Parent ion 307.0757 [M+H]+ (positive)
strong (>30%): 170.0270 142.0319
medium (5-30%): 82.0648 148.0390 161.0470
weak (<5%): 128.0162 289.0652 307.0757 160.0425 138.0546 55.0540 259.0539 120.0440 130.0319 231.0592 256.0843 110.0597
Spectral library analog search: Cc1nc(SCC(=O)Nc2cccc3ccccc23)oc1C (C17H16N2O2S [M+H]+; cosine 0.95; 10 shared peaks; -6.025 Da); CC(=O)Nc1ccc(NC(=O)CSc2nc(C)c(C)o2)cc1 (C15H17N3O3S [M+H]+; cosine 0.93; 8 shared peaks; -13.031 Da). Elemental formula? C14H14N2O4S. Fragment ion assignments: 170.0270 C7H8NO2S+; 148.0390 C8H6NO2+; 142.0319 C6H8NOS+. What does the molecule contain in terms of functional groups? amide; thioether; benzene ring. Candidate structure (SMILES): Cc1nc(SCC(=O)Nc2ccc3c(c2)OCO3)oc1C. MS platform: Orbitrap ID-X. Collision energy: NCE 30.
